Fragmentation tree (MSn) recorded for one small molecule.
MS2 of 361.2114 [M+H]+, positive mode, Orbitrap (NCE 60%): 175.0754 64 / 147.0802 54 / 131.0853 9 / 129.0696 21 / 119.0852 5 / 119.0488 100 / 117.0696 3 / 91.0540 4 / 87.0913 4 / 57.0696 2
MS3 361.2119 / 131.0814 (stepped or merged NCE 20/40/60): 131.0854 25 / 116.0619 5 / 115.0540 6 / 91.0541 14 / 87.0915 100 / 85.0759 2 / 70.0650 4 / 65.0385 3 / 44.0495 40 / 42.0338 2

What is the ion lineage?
C20H29N2O4+, minus C15H18O2 gives C5H11N2O2+
What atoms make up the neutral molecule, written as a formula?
C20H28N2O4
What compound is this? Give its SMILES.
Cc1ccc(C(=O)CCC(=O)N2CCN(C(=O)OC(C)(C)C)CC2)cc1
